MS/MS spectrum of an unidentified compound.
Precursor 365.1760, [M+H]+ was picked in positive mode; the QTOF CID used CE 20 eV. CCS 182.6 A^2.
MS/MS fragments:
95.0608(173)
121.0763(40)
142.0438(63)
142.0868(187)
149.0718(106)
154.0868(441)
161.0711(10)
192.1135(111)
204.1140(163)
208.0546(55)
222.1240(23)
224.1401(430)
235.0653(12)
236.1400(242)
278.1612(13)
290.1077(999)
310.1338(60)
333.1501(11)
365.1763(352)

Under [M+H]+, neutral M equals 365.1760 - 1.0073 = 364.1687 Da.
71 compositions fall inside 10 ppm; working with C16H24N6O2S (+1.6 ppm; RDBE 8).
How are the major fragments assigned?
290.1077 C13H16N5OS+, loss of C3H9NO
236.1400 C12H18N3O2+, loss of C4H7N3S
224.1401 C11H18N3O2+, loss of C5H7N3S
204.1140 C11H14N3O+, loss of C5H11N3OS
192.1135 C10H14N3O+, loss of C6H11N3OS
154.0868 C8H12NO2+, loss of C8H13N5S
149.0718 C8H9N2O+, loss of C8H16N4OS
142.0868 C7H12NO2+, loss of C9H13N5S
95.0608 C5H7N2+, loss of C11H18N4O2S
This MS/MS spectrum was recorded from CCc1nsc(NCC2CC(=O)N(CCOC)C2c2cnn(C)c2)n1, which has the formula C16H24N6O2S.
